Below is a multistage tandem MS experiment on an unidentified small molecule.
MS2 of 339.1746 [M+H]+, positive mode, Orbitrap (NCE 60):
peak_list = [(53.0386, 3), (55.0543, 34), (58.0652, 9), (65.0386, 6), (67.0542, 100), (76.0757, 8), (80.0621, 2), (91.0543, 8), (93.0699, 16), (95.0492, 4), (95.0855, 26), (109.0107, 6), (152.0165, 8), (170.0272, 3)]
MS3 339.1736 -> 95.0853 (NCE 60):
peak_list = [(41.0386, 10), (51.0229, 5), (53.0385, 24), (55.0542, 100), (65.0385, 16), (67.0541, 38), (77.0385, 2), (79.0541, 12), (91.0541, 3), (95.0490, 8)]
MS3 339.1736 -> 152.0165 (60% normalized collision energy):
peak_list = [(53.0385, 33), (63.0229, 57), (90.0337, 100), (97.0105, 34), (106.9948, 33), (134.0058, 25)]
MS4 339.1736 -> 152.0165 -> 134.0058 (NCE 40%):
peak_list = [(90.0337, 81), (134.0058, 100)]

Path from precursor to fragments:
C17H27N2O3S+ -(C10H16N2O3S)-> C7H11+
C17H27N2O3S+ -(C10H21NO2)-> C7H6NOS+ -(H2O)-> C7H4NS+
Q: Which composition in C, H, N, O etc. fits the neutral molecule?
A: C17H26N2O3S
Q: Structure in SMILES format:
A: CN(CCO)S(=O)(=O)c1ccccc1CNC1CCC12CCC2
